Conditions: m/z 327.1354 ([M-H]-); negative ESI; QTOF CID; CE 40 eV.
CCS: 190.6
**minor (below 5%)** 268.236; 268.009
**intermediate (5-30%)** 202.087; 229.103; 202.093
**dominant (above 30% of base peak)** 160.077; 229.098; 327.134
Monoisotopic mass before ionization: 328.1423. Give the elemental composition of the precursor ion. C18H19N2O4-. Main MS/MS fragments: 229.098 C13H13N2O2-, 202.087 C12H12NO2-, 160.077 C10H10NO-. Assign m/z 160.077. C10H10NO-. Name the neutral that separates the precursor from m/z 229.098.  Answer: C5H6O2. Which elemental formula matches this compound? C18H20N2O4. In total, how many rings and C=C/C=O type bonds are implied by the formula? 10. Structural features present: carboxylic acid; amide; lactam; benzene ring; pyrrolidine. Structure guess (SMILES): CN1C(=O)CCc2cc(C(=O)N3C4CCC3C(C(=O)O)C4)ccc21. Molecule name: 7-(1-methyl-2-oxo-1,2,3,4-tetrahydroquinoline-6-carbonyl)-7-azabicyclo[2.2.1]heptane-2-carboxylic acid.
